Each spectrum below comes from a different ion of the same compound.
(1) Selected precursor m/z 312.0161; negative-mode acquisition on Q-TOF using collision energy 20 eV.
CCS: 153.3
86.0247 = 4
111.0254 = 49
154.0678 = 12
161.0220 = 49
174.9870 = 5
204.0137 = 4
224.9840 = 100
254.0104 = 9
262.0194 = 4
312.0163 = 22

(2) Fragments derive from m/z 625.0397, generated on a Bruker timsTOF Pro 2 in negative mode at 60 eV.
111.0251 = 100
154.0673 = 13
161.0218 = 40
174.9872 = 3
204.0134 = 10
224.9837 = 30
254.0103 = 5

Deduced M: 313.0234 from 312.0161 as [M-H]-, 313.0235 from 625.0397 as [2M-H]-.
formula	C10H10F3NO5S
fragments	from the [2M-H]- precursor, 174.9872 C6H4FO3S-, 161.0218 C7H4F3O-, 111.0251 C6H4FO-
smiles	CN(CC(=O)O)S(=O)(=O)c1cc(F)ccc1OC(F)F
name	2-[N-methyl-2-(difluoromethoxy)-5-fluorobenzenesulfonamido]acetic acid
